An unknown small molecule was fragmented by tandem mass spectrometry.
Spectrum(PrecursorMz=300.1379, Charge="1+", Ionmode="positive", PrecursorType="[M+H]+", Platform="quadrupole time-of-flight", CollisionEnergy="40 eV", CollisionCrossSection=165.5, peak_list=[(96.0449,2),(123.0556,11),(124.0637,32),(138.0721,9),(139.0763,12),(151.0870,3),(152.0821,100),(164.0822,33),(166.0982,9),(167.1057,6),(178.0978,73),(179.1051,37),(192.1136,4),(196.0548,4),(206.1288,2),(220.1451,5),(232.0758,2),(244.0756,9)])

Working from [M+H]+: M = 300.1379 - 1.0073 = 299.1306 Da.
Within 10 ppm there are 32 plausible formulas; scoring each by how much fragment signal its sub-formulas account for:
C13H21N3O3S +0.9 ppm, 100%
C13H19ClFN5 -2.3 ppm, 98%
C13H18FN3O4 +8.3 ppm, 98%
Coverage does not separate C13H21N3O3S from C13H19ClFN5; the formula is C13H21N3O3S (+0.9 ppm, RDBE 5).
Candidate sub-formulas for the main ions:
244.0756 C9H14N3O3S+, loss of C4H8
178.0978 C9H12N3O+, loss of C4H10O2S
166.0982 C8H12N3O+, loss of C5H10O2S
164.0822 C8H10N3O+, loss of C5H12O2S
152.0821 C7H10N3O+, loss of C6H12O2S
124.0637 C6H8N2O+, loss of C7H14NO2S
123.0556 C6H7N2O+, loss of C7H15NO2S
Q: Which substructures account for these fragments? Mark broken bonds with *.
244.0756 *CN(CCS(*)(=O)=O)c1nc(C)cc(OC)n1
124.0637 *c1nc(C)cc(OC)n1
123.0556 *c1nc(C)cc(OC)n1
Formula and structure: C13H21N3O3S; C1CN(c2nc(C)cc(OC)n2)CCS(=O)(=O)C1(C)C
